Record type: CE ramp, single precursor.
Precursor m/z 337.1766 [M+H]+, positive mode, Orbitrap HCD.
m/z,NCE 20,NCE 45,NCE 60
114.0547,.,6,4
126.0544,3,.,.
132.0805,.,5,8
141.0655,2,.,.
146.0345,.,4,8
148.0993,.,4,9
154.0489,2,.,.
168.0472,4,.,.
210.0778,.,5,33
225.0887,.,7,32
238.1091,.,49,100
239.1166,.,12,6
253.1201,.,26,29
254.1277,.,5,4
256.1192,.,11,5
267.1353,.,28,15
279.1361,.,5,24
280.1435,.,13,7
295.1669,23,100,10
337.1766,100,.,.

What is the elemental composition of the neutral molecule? C18H20N6O
Structure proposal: CCn1cnc2c(Nc3ccc(N(C(C)=O)C4CC4)cc3)ncnc21
